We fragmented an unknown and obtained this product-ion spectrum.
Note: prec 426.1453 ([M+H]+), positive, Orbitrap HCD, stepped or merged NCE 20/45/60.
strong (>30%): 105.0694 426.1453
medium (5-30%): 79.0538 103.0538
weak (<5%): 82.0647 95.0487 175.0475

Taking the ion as [M+H]+, the neutral mass is 426.1453 - 1.0073 = 425.1380 Da.
Formula: C20H22F3N3O2S, -1.1 ppm, RDBE 10 (one of 101 candidates at 5 ppm).
How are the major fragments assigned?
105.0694 C8H9+, loss of C12H14F3N3O2S
103.0538 C8H7+, loss of C12H16F3N3O2S
82.0647 C5H8N+, loss of C15H15F3N2O2S
79.0538 C6H7+, loss of C14H16F3N3O2S
It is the C20H22F3N3O2S compound drawn as O=S(=O)(CCc1ccccc1)N1CCC2CN(c3ccc(C(F)(F)F)cn3)CC21.
